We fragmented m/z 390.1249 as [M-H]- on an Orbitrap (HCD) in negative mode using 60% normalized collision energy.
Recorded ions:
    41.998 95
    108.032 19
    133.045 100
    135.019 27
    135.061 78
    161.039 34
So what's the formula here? C22H18FN3O3
Assigned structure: NC(=O)c1cccc(Oc2ccc(NC(=O)C3CC3c3ccc(F)cc3)cn2)c1
What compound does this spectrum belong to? 3-({5-[(1R,2R)-2-(4-fluorophenyl)cyclopropaneamido]pyridin-2-yl}oxy)benzamide
